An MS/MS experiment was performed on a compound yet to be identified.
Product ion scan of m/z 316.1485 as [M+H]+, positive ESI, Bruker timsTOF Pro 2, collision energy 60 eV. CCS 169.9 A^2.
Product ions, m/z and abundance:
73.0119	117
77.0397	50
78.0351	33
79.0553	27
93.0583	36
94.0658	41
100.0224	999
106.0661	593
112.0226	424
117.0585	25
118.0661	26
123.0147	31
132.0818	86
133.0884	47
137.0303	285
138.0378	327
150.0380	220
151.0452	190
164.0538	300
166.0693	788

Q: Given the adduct [M+H]+, what is the neutral mass? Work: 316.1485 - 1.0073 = 315.1412 Da.
Mass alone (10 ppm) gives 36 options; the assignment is C17H21N3OS, error +2.2 ppm, RDBE 9.
With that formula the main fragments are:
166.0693 C9H12NS+, loss of C8H10N2O
138.0378 C7H8NS+, loss of C10H14N2O
112.0226 C5H6NS+, loss of C12H16N2O
106.0661 C7H8N+, loss of C10H14N2OS
100.0224 C4H6NS+, loss of C13H16N2O
Parts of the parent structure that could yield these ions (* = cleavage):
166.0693 *C1(c2nc(C)cs2)CCCC1
106.0661 *CCc1ccncc1
100.0224 *c1nc(C)cs1
Result: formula C17H21N3OS, SMILES Cc1csc(C2(NC(=O)CCc3ccncc3)CCCC2)n1
Some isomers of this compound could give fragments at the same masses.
